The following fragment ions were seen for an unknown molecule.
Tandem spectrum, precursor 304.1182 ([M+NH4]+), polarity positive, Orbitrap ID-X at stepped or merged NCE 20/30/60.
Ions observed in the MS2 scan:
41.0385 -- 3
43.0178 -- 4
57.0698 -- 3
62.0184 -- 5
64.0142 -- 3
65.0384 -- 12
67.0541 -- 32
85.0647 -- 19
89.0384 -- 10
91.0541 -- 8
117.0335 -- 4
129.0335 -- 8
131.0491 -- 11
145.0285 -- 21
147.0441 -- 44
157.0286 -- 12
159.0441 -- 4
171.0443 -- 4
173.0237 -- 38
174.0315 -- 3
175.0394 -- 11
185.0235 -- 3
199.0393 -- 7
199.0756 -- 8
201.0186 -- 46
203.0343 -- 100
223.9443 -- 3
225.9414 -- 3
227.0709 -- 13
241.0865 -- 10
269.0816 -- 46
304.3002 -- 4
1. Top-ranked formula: C16H14O5
2. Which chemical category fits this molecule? Furanocoumarins
3. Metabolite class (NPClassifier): Shikimates and Phenylpropanoids > Coumarins > Furocoumarins
4. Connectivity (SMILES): CC1(C)OC1COc1c2occc2cc2ccc(=O)oc12
5. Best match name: Heraclenin
